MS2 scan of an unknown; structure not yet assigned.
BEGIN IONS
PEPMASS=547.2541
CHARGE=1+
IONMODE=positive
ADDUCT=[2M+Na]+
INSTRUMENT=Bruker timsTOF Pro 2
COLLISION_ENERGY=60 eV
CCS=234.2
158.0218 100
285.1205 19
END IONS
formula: C14H18N2O3
name: 6-methyl-3-{octahydrocyclopenta[b][1,4]oxazine-4-carbonyl}-1,2-dihydropyridin-2-one
smiles: Cc1ccc(C(=O)N2CCOC3CCCC32)c(=O)[nH]1
